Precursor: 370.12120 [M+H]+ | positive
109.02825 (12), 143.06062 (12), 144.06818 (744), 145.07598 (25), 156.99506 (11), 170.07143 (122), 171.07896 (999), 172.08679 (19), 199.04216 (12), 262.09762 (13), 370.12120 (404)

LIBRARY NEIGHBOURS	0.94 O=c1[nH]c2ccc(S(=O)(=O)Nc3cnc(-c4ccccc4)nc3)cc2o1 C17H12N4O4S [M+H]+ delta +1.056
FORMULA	C19H19N3O3S
GROUPS	sulfonamide; benzene ring; pyridine
SMILES	CCCOc1ccc(S(=O)(=O)Nc2cccc(-c3cccnc3)n2)cc1
INSTRUMENT	Orbitrap ID-X
COLLISION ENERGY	stepped or merged NCE 20/45/60
